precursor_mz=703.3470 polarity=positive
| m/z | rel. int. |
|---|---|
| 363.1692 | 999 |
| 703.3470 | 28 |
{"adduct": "[2M+Na]+", "formula": "C20H24N2O3", "rdbe": "10", "instrument": "Bruker timsTOF Pro 2", "collision_energy": "20 eV", "ccs": "269.5"}
